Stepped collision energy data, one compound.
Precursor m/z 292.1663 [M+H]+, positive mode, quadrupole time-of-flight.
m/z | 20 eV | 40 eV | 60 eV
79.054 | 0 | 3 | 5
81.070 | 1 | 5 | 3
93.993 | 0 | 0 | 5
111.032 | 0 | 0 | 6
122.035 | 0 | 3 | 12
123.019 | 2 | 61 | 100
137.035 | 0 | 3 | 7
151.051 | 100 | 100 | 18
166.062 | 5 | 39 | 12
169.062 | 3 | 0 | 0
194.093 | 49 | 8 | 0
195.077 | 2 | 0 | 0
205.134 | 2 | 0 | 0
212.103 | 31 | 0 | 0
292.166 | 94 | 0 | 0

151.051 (C7H7N2O2+) is most intense at low collision energy but is overtaken by 123.019 (C5H3N2O2+) at high collision energy.
Which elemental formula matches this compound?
C15H21N3O3
Q: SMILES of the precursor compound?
O=C(c1cnn2c1OCCC2)N1CCOCC12CCCC2
